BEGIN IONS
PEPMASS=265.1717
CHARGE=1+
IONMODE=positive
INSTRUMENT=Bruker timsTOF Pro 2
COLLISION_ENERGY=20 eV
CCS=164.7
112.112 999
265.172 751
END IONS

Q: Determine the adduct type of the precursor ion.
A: [M+H]+
Q: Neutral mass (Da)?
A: 264.1638
Q: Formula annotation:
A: C15H21FN2O
Q: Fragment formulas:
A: 112.112 C7H14N+
Q: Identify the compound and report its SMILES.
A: Cc1ccc(F)cc1NC(=O)CN1CCCC(C)C1
